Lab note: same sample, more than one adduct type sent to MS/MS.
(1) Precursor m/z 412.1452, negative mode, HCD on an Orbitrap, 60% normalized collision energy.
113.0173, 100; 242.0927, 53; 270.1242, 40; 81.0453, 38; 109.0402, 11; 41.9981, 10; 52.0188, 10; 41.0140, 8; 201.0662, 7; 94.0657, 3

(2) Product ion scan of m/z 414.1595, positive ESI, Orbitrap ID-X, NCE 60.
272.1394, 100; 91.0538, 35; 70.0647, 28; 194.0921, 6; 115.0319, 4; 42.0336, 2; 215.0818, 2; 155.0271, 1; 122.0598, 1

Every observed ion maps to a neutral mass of 413.1525 from 412.1452 as [M-H]-, 413.1522 from 414.1595 as [M+H]+.
Formula: C20H23N5O3S
Fragments: from the [M-H]- precursor, 270.1242 C15H16N3O2-, 242.0927 C13H12N3O2-, 113.0173 C4H5N2S-, 109.0402 C5H5N2O-, 81.0453 C4H5N2-
Smiles: Cc1csc(NC(=O)CN2CCC3(CC2)NC(=O)N(Cc2ccccc2)C3=O)n1
